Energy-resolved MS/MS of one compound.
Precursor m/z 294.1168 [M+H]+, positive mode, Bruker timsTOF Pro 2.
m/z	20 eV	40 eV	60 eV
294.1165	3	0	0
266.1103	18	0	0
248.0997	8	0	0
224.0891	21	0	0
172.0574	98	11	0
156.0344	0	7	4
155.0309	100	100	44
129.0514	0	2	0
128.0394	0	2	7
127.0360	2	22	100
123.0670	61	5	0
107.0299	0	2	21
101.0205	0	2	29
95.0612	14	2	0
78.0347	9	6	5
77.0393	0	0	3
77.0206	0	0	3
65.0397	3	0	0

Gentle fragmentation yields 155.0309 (C8H5F2O+) as the main ion, while stronger fragmentation makes 127.0360 (C7H5F2+) the main ion.
Formula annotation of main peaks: 224.0891 C12H12F2NO+, 172.0574 C8H8F2NO+, 155.0309 C8H5F2O+, 127.0360 C7H5F2+, 123.0670 C5H7N4+
So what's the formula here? C13H13F2N5O
Structure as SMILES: Cc1cc(F)c(C(=O)NC(c2nn[nH]n2)C2CC2)cc1F
